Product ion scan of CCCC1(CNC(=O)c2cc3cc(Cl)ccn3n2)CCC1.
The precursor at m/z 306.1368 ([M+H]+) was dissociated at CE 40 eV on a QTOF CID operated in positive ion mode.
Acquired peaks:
| m/z | rel. int. | ion |
|---|---|---|
| 179.001 | 999 | C8H4ClN2O+ |
| 151.006 | 153 | C7H4ClN2+ |
| 123.996 | 59 |  |
